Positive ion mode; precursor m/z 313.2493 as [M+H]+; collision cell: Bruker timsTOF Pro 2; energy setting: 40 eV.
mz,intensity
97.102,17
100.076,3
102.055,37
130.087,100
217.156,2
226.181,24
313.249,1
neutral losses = C4H9NO (morpholine) to 226.181
formula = C17H32N2O3
smiles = C(CC(C)NC(=O)COC1CCCC(C)C1)N1CCOCC1
name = 2-[(3-methylcyclohexyl)oxy]-N-[4-(morpholin-4-yl)butan-2-yl]acetamide
